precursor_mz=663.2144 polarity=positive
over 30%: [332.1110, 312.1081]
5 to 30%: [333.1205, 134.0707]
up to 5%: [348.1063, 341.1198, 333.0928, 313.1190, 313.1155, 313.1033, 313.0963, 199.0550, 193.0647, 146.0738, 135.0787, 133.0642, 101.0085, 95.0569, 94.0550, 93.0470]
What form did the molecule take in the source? [2M+H]+. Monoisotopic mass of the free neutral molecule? 331.1045. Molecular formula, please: C16H12F3N5. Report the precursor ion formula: C32H25F6N10+. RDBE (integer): 12. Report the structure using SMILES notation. N#Cc1cc(C(F)(F)F)ccc1NCCc1nnc2ccccn12. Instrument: Bruker timsTOF Pro 2. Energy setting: stepped 20/40/60 eV. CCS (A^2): 233.8.
